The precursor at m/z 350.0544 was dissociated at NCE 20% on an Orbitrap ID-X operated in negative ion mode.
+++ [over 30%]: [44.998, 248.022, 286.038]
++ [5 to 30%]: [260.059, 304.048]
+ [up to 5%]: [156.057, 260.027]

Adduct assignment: [M+HCOO]-
Which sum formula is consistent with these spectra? C14H12ClN3O3
Major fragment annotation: 286.038 C14H9ClN3O2-, 260.059 C13H11ClN3O-, 248.022 C11H7ClN3O2-
Predicted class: Imidazolidines
2D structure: Cc1c(N2C(=O)C3C(O)CCN3C2=O)ccc(C#N)c1Cl
